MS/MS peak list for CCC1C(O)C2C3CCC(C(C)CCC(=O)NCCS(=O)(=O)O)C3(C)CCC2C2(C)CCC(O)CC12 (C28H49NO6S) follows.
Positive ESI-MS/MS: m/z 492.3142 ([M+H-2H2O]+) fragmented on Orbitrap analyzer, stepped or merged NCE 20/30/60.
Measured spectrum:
| 81.0694 | 39 | C6H9+
| 95.0851 | 38 | C7H11+
| 107.0850 | 29 | C8H11+
| 126.0214 | 66 | C2H8NO3S+
| 147.1164 | 29 | C11H15+
| 189.1635 | 36 | C14H21+
| 229.1948 | 29 | C17H25+
| 492.3136 | 100 | C28H46NO4S+
